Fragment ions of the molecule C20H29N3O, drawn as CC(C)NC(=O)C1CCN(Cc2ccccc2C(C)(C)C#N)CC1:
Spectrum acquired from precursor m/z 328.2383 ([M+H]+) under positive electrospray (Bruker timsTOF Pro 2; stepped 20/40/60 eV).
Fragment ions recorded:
weak (up to 5%): 129.071; 142.066. medium (5 to 30%): 91.055; 115.055; 131.086; 143.074; 160.112; 269.165. strong (over 30%): 158.097; 328.239.
Ion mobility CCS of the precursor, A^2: 181.5
